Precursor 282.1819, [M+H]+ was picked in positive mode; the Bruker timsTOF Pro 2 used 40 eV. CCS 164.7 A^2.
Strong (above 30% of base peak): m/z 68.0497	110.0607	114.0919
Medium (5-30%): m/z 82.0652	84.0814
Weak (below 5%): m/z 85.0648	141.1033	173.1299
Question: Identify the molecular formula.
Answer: C14H23N3O3
Question: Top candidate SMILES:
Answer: C1CCC(COC)(C(=O)NC)N1Cc1c(C)noc1C
